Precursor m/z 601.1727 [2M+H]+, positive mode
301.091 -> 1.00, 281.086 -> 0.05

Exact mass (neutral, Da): 300.0834
Empirical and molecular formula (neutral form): C12H11F3N4O2
What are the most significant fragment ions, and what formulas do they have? 301.091 C12H12F3N4O2+
MS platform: Bruker timsTOF Pro 2
CE: 20 eV
CCS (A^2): 217.8
